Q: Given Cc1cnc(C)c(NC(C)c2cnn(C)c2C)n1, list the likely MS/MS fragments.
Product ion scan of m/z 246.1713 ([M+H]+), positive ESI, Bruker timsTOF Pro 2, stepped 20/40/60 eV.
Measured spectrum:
strong (>30%): 124.0877 [C6H10N3+] 123.0922 [C7H11N2+]
medium (5-30%): 97.0765 [C5H9N2+] 107.0610 [C6H7N2+]
weak (<5%): 80.0504 [C5H6N+] 82.0658 83.0613 [C4H7N2+]
CCS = 164.3
